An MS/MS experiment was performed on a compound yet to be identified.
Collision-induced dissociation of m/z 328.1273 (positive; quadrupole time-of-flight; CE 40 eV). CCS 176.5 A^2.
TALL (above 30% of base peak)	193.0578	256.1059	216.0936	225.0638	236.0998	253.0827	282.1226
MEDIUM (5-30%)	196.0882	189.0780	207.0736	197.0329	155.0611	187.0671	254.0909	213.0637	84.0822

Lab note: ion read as [M+H]+, so M = 328.1273 - 1.0073 = 327.1200 Da.
Formula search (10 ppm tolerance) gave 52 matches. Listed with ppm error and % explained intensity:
C16H20F2NO2P +0.2 ppm, 100%
C15H16F3N3O2 +1.7 ppm, 100%
C13H13N9O2 +2.5 ppm, 100%
C11H18N7O3P -2.6 ppm, 97%
Fragments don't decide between C15H16F3N3O2 and C13H13N9O2 here. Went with C15H16F3N3O2 (+1.7 ppm, RDBE 8).
Going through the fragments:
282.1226 C14H15F3N3+, loss of CH2O2
256.1059 C12H13F3N3+, loss of C3H4O2
254.0909 C12H11F3N3+, loss of C3H6O2
236.0998 C12H12F2N3+, loss of C3H5FO2
225.0638 C11H8F3N2+, loss of C4H9NO2
216.0936 C12H11FN3+, loss of C3H6F2O2
213.0637 C10H8F3N2+, loss of C5H9NO2
197.0329 C9H4F3N2+, loss of C6H13NO2
187.0671 C11H8FN2+, loss of C4H9F2NO2
Substructures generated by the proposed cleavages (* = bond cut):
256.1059 *N1CCN(c2ccc(C(F)(F)F)c(C#N)c2)CC1
254.0909 *N1CCN(c2ccc(C(F)(F)F)c(C#N)c2)CC1
The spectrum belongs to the C15H16F3N3O2 compound CC(O)C(=O)N1CCN(c2ccc(C(F)(F)F)c(C#N)c2)CC1.
